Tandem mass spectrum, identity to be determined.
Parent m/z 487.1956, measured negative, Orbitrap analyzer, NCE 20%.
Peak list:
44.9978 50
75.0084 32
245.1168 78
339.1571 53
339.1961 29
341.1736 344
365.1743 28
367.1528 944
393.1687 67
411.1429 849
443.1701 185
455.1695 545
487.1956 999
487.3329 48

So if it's [M-H]-, the molecule itself is 487.1956 + 1.0073 = 488.2029 Da.
Q: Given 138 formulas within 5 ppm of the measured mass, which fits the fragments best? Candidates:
C19H29FN6O8 -0.4 ppm, 100%
C23H24N10O3 -0.8 ppm, 99%
C26H32O9 -3.6 ppm, 100%
Candidate C26H32O9 preferred (-3.6 ppm, RDBE 11); candidates such as C19H29FN6O8 achieve the same coverage only with more heteroatom kinds.
Identify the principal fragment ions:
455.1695 C25H27O8-, loss of methanol (CH4O)
443.1701 C24H27O8-, loss of C2H4O
411.1429 C23H23O7-, loss of C3H8O2
367.1528 C22H23O5-, loss of C4H8O4
341.1736 C21H25O4-, loss of C5H6O5
Substructure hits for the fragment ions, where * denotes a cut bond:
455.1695 *C(=O)C12C(=O)C(C)OC(=O)C1(C)C(=C)CC1C3(C)C(=C(O)C(=O)C12C)C(C)(C)C(=O)CC3O
We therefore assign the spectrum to C1(=O)C(C)OC(=O)C2(C)C(=C)CC3C4(C)C(=C(O)C(=O)C3(C)C12C(=O)OC)C(C)(C)C(=O)CC4O, a compound of formula C26H32O9.
What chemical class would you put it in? Steroids and steroid derivatives / Steroid lactones
